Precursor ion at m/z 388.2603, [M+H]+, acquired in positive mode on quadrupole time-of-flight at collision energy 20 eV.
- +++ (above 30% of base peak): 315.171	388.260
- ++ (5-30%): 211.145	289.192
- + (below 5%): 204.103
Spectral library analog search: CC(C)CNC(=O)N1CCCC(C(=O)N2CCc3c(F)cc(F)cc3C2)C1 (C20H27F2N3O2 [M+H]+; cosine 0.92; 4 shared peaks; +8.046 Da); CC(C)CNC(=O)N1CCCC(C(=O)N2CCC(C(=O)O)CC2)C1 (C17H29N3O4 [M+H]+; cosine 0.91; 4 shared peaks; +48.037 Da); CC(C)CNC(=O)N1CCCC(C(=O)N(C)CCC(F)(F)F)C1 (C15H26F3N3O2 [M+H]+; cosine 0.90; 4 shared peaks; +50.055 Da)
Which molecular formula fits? C22H33N3O3
Major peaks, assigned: 315.171 C18H23N2O3+, 289.192 C17H25N2O2+, 211.145 C11H19N2O2+
What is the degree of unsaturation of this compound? 8
Best-matching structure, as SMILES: COc1cccc2c1CCN(C(=O)C1CCCN(C(=O)NCC(C)C)C1)CC2
